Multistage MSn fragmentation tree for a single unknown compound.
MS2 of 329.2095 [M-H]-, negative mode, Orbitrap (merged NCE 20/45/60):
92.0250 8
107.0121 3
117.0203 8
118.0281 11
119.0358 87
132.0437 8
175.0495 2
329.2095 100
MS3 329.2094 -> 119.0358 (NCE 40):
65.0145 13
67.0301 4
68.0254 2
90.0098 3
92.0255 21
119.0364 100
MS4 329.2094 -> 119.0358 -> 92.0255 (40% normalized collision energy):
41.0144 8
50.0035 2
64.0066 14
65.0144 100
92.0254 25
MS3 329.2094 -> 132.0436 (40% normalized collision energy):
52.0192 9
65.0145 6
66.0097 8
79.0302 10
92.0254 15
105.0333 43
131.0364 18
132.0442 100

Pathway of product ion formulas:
C17H25N6O- -(C12H22N2O)-> C5H3N4- -(CHN)-> C4H2N3-
{"formula": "C17H26N6O", "smiles": "CC1CC(C)CN(C(C)(C)CNC(=O)c2ncnc3nc[nH]c23)C1"}
